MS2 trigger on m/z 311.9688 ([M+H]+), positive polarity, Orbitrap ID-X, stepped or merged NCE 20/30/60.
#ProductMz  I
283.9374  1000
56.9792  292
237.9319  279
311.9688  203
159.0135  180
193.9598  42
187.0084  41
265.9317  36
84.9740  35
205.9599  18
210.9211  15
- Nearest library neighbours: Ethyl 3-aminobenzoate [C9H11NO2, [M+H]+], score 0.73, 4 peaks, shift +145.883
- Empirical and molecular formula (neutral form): C12H10BrNO2S
- Structural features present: ester, benzene ring, thiazole, aryl bromide
- Structural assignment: CCOC(=O)c1csc(-c2ccccc2Br)n1
